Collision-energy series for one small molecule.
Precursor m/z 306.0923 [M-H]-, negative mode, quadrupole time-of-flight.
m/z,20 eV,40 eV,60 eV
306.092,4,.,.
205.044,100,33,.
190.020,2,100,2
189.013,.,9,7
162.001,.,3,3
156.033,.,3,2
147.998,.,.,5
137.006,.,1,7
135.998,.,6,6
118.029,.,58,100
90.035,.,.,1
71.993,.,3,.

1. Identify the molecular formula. C14H17N3O3S
2. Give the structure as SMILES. COc1ccc(-c2csc(NC(=O)NC(C)CO)n2)cc1
3. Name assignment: 3-(1-hydroxypropan-2-yl)-1-[4-(4-methoxyphenyl)-1,3-thiazol-2-yl]urea
